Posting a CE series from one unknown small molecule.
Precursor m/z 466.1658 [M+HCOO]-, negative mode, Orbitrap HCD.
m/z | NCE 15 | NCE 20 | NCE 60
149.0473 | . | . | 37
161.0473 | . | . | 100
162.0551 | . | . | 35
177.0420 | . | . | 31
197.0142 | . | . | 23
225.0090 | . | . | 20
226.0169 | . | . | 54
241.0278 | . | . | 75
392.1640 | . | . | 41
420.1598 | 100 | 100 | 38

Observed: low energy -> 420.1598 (C20H26N3O5S-) base peak; high energy -> 161.0473 (C9H7NO2-) base peak.
Major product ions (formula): 420.1598 C20H26N3O5S-, 392.1640 C19H26N3O4S-, 241.0278 C9H9N2O4S-, 226.0169 C9H8NO4S-, 162.0551 C9H8NO2-, 161.0473 C9H7NO2-, 149.0473 C8H7NO2-
Elemental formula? C20H27N3O5S
Write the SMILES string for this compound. CC1Oc2ccc(S(=O)(=O)N3CCC(C(=O)NC4CCCC4)CC3)cc2NC1=O
